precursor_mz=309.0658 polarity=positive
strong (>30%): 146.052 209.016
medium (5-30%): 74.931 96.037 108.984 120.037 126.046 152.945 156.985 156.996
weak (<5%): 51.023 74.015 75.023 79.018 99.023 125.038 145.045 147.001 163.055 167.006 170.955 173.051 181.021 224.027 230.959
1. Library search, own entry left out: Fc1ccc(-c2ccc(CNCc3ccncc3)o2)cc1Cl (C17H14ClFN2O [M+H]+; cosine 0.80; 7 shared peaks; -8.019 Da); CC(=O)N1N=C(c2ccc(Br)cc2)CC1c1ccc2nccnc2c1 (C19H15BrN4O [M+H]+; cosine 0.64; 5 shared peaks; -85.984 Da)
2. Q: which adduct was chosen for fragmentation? [M+H]+
3. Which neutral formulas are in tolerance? C12H10ClFN6O (-1.1 ppm), C10H19Cl2FO5 (-2.7 ppm), C14H14Cl2N4 (-3.3 ppm); 42 CHNOPSFCl formulas within 5 ppm
4. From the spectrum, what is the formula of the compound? C12H10ClFN6O
5. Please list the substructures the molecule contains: benzene ring, furan, aryl fluoride, aryl chloride
6. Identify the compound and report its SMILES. Nc1nnnn1NCc1ccc(-c2ccc(F)c(Cl)c2)o1
7. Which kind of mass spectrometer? Orbitrap ID-X, MSn scans merged into one pseudo-MS2
8. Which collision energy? NCE 15/20/40/60 merged
